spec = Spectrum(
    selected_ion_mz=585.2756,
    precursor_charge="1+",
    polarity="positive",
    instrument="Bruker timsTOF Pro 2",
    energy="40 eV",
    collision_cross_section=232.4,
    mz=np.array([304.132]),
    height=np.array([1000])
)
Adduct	[2M+Na]+
Formula	C15H20FNO3
